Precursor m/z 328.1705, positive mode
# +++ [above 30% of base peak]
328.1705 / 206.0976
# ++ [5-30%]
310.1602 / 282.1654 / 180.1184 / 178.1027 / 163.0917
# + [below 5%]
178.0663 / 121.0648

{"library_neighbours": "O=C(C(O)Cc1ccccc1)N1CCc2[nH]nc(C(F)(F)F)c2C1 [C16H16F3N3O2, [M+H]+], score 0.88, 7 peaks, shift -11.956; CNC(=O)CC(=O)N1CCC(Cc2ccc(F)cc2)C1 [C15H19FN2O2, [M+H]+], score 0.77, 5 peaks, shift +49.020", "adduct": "[M+H]+", "candidate_formulas": "C20H22FNO2 (-0.7 ppm), C23H21NO (+2.8 ppm), C15H22F5NO (+3.3 ppm); 17 CHNOPSFCl formulas within 5 ppm", "formula": "C20H22FNO2", "precursor_ion": "C20H23FNO2+", "groups": "amide; alcohol; benzene ring; piperidine; aryl fluoride", "smiles": "O=C(C(O)Cc1ccccc1)N1CCC(c2ccc(F)cc2)CC1", "instrument": "Orbitrap ID-X", "collision_energy": "NCE 20"}
